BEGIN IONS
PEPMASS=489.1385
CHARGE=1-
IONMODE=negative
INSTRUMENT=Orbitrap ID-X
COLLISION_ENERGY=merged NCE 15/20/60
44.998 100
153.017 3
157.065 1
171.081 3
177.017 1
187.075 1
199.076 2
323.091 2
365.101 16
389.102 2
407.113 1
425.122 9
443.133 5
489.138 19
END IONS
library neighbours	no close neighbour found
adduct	[M+HCOO]-
neutral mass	444.1407
candidate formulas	C14H23F3N6O5S (+0.1 ppm), C24H25FO5S (-0.8 ppm), C19H26ClFN4O3S (+1.1 ppm), C22H19F3N4O3 (-1.4 ppm), C15H16F4N10O2 (+2.1 ppm); 136 CHNOPSFCl formulas within 5 ppm
formula	C24H25FO5S
fragments	443.133 C24H24FO5S-; 425.122 C24H22FO4S-; 365.101 C22H18FO2S-
groups	alcohol, benzene ring, thiophene, aryl fluoride
smiles	Cc1ccc(C2OC(CO)C(O)C(O)C2O)cc1Cc1ccc(-c2ccc(F)cc2)s1
name	Canagliflozin
